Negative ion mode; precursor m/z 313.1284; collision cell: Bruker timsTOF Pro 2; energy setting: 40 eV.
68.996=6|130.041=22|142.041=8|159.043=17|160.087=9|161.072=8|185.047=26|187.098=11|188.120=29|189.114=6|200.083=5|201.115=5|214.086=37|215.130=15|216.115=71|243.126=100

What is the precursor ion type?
[M-H]-
Formula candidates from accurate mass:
C14H17F3N4O (+0.7 ppm), C9H15FN10O2 (-2.1 ppm), C8H20ClFN8O2 (-8.0 ppm); 43 CHNOPSFCl formulas within 10 ppm
Which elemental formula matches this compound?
C14H17F3N4O
SMILES:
CCc1nnc(N2CCC(O)(C(F)(F)F)C2)c(C#N)c1CC
